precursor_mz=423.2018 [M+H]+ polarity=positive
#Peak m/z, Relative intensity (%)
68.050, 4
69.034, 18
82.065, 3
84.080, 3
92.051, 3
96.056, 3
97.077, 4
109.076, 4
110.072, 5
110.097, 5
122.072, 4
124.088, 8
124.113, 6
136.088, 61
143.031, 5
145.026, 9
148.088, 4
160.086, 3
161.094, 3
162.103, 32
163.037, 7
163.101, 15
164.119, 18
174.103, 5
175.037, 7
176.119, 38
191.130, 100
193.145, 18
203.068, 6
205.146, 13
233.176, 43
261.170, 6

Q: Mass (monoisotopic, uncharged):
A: 422.1930
Q: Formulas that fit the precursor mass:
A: C21H25F3N4O2 (+3.7 ppm), C16H26ClF3N8 (+5.7 ppm), C21H23FN8O (-8.0 ppm), C14H30F4N6S2 (+8.5 ppm); 131 CHNOPSFCl formulas within 10 ppm
Q: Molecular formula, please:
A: C21H25F3N4O2
Q: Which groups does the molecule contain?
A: amide, benzene ring, piperidine, trifluoromethyl
Q: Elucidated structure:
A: CC(C)(Oc1ccc(C(F)(F)F)cc1)C(=O)N1CCCC(c2n[nH]c(C3CC3)n2)C1
Q: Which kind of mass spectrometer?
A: Bruker timsTOF Pro 2
Q: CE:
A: 60 eV
Q: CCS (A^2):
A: 191.9
